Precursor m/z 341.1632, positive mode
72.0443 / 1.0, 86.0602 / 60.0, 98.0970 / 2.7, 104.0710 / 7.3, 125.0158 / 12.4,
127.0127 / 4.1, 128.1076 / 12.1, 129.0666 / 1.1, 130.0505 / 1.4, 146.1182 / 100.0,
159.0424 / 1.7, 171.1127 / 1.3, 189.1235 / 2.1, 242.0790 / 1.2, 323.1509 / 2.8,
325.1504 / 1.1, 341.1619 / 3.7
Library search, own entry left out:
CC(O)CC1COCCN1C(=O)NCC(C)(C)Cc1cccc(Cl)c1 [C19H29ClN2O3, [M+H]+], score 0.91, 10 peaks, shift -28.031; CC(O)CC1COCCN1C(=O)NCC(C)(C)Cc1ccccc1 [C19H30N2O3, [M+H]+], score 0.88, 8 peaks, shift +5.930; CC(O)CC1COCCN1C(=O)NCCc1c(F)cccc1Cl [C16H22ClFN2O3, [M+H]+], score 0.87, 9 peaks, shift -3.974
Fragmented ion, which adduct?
[M+H]+
Formula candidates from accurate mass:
C16H17FN8 (-0.3 ppm), C18H20F4N2 (-1.0 ppm), C13H26FN2O5P (-1.2 ppm), C17H25ClN2O3 (+1.6 ppm); 47 CHNOPSFCl formulas within 10 ppm
What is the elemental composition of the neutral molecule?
C17H25ClN2O3
Write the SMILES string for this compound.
Clc1cccc(C(CC)NC(=O)N2CCOCC2CC(C)O)c1
Which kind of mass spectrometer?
Bruker timsTOF Pro 2
CE:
stepped 20/40/60 eV
Collision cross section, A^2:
180.0
